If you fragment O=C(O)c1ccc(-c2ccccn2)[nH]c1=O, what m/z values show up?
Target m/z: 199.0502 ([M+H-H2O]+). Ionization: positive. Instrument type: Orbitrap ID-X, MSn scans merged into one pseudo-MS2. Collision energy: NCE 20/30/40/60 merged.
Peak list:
Dominant (> 30 %)	171.0554 [C10H7N2O+]; 116.0493; 89.0384; 63.0228 [C5H3+]
Intermediate (5–30 %)	199.0500 [C11H7N2O2+]; 143.0600 [C9H7N2+]; 142.0522 [C9H6N2+]; 86.0032
